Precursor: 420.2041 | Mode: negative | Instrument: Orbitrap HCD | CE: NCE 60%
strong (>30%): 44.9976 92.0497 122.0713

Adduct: [M+HCOO]-
Formula: C22H25N5O
Precursor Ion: C23H26N5O3-
Smiles: Cc1cc(C)nc(NC(Cc2ccccc2)C(=O)NCCc2ccncc2)n1
